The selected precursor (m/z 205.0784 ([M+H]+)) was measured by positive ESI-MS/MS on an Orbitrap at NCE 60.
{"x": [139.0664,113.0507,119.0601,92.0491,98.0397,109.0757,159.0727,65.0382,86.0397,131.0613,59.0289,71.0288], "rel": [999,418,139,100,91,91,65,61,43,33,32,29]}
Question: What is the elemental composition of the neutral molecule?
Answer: C8H10F2N2O2
Question: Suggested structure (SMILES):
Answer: Cc1cc(C(F)F)nn1C(C)C(=O)O
